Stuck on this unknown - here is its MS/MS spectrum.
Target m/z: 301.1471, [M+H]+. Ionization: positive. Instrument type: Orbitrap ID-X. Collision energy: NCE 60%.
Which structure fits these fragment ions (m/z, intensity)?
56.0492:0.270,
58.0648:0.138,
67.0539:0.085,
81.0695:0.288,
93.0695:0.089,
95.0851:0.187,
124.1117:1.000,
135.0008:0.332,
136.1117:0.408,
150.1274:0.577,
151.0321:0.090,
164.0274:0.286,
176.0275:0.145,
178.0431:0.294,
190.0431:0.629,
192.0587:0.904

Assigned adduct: [M+H]+. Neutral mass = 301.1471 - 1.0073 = 300.1398 Da.
Only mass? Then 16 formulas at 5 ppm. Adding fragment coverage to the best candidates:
C13H18F2N4O2 +0.1 ppm, 53%
C18H21ClN2 +1.7 ppm, 53%
C15H22ClFN2O -2.2 ppm, 97%
C16H20N4S -3.5 ppm, 100%
C10H19F3N4O3 -3.7 ppm, 80%
C16H20N4S (-3.5 ppm, RDBE 9) gives the best fit to the product ions.
The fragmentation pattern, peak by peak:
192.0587 C9H10N3S+, loss of C7H11N
190.0431 C9H8N3S+, loss of C7H13N
178.0431 C8H8N3S+, loss of C8H13N
150.1274 C10H16N+, loss of C6H5N3S
136.1117 C9H14N+, loss of C7H7N3S
135.0008 C6H3N2S+, loss of C10H18N2
124.1117 C8H14N+, loss of C8H7N3S
Fragmentation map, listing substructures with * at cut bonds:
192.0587 *C1CN(c2ncnc3sccc23)C1
190.0431 *C1CN(c2ncnc3sccc23)C1
178.0431 *CN(C*)c1ncnc2sccc12
150.1274 *CC(C*)N1CC2CCCC2C1
Identified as c1nc(N2CC(N3CC4CCCC4C3)C2)c2ccsc2n1 (molecular formula C16H20N4S).
